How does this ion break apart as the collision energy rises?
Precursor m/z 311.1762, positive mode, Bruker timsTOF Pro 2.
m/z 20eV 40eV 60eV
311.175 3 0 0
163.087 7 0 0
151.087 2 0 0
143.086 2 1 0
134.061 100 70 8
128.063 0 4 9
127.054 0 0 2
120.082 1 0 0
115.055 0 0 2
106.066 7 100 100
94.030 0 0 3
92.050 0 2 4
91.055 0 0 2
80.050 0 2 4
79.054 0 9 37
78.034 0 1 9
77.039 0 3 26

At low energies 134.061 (C8H8NO+) dominates the spectrum; 106.066 (C7H8N+) does so at high energies.
{"adduct": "[M+H]+", "formula": "C19H22N2O2", "smiles": "O=C(NCC1CCOC1c1ccccc1)c1cccn1C1CC1"}
